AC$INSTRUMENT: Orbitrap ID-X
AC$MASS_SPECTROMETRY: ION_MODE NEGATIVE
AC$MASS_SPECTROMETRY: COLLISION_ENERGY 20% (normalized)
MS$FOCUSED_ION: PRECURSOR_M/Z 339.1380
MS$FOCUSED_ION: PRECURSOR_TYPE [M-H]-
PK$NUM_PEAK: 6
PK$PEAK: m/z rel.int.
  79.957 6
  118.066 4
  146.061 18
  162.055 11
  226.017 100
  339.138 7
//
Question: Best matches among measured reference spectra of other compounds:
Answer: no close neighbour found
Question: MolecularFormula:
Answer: C16H24N2O4S
Question: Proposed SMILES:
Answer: CN(C1CCCCC1)S(=O)(=O)Nc1cccc(CCC(=O)O)c1
